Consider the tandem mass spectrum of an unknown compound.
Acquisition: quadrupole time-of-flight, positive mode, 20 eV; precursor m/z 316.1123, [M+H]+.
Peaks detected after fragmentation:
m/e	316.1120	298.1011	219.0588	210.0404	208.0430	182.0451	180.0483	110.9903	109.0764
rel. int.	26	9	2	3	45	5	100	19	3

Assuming [M+H]+, what neutral mass results? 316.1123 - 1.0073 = 315.1050 Da.
Mass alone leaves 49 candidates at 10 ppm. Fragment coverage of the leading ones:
C16H17N3O2S +2.8 ppm, 96%
C11H18ClN7S +5.5 ppm, 91%
C13H21N3O2S2 -7.9 ppm, 91%
The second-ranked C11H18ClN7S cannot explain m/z 298.1011, whereas C16H17N3O2S assigns it as C16H16N3OS+.
C16H17N3O2S is favoured by the fragmentation data (+2.8 ppm; RDBE 10).
Subformula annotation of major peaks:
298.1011 C16H16N3OS+, loss of water (H2O)
208.0430 C10H10NO2S+, loss of C6H8N2
180.0483 C9H10NOS+, loss of C7H8N2O
110.9903 C5H3OS+, loss of C11H15N3O
109.0764 C6H9N2+, loss of C10H9NO2S
Substructures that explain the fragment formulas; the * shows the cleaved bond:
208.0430 *C(=O)C1CCCN1C(=O)c1cccs1
180.0483 *C1CCCN1C(=O)c1cccs1
110.9903 *C(=O)c1cccs1
109.0764 *Nc1cc(C)ccn1
Taken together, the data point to Cc1ccnc(NC(=O)C2CCCN2C(=O)c2cccs2)c1 (C16H17N3O2S).
